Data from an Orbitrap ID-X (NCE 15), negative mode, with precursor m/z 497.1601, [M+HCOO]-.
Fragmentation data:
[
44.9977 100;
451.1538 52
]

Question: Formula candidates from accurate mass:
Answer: C27H26F2O2S (-0.6 ppm), C24H25ClN4O3 (+0.8 ppm), C30H25FOS (+2.0 ppm), C16H29ClF4N4O2S (-3.7 ppm); 128 CHNOPSFCl formulas within 5 ppm
Question: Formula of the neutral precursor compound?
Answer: C24H25ClN4O3
Question: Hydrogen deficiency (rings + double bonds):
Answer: 14
Question: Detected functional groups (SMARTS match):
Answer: amide; aniline nitrogen; benzene ring; piperazine; aryl chloride
Question: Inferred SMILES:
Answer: N1(C(C)=O)CCN(c2ccccc2CNC(=O)c2c(-c3ccccc3Cl)noc2C)CC1
